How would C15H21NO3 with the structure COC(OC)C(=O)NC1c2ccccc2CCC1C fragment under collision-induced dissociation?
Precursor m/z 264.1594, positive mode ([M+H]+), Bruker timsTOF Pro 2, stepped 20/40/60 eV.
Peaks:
[93.033,5] <C6H5O+>; [105.072,12] <C8H9+>; [117.072,33] <C9H9+>; [120.067,21] <C4H10NO3+>; [129.069,9]; [143.086,16] <C11H11+>; [145.102,100] <C11H13+>; [172.110,18]; [172.114,33] <C12H14N+>; [200.110,44] <C13H14NO+>
